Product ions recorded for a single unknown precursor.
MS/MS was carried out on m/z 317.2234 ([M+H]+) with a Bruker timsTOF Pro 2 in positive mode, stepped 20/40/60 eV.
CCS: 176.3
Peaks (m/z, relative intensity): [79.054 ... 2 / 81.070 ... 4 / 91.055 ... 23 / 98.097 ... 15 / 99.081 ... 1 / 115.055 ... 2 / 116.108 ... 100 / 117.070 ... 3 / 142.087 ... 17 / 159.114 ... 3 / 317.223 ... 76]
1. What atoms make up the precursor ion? C19H29N2O2+
2. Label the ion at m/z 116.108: C6H14NO+
3. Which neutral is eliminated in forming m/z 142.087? C12H17N
4. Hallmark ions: 91.055 = benzyl/tropylium
5. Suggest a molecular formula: C19H28N2O2
6. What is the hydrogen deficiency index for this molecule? 7
7. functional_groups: alcohol; urea; benzene ring; piperidine
8. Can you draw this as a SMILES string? O=C(NCC1(Cc2ccccc2)CCC1)N1CCC(CO)CC1
